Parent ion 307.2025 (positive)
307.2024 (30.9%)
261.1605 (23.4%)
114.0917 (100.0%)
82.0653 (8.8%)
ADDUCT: [M+H]+
CANDIDATE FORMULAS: C10H26N8OS (+0.6 ppm), C17H26N2O3 (+2.9 ppm), C15H23FN6 (-5.2 ppm), C14H30N2O3S (-8.1 ppm), C12H24F2N6O (-9.0 ppm); 14 CHNOPSFCl formulas within 10 ppm
FORMULA: C17H26N2O3
FRAGMENTS: 261.1605 C15H21N2O2+, 114.0917 C6H12NO+, 82.0653 C5H8N+
NEUTRAL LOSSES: C2H6O (ethanol) to 261.1605
SMILES: c1(CNC(=O)C2CC(OC)CN2C)ccccc1COCC
INSTRUMENT: Bruker timsTOF Pro 2
COLLISION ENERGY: 20 eV
CCS: 170.8
